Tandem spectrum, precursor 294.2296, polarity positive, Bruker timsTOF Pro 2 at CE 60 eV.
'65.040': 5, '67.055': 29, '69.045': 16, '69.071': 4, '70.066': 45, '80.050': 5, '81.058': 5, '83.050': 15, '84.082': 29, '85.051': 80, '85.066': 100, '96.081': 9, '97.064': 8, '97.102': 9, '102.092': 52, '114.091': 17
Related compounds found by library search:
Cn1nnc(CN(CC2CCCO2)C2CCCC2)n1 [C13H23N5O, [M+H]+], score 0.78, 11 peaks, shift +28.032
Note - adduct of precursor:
[M+H]+
Formula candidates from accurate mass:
C12H28FN5O2 (-1.3 ppm), C15H27N5O (+2.6 ppm), C13H32N3O2P (-3.0 ppm), C14H31NO5 (+7.2 ppm), C12H31N5OS (-8.9 ppm); 6 CHNOPSFCl formulas within 10 ppm
Elemental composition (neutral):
C15H27N5O
Neutral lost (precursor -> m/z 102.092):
C10H16N4
Write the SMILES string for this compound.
CC1CCC(N(Cc2nnn(C)n2)CC2CCCO2)CC1
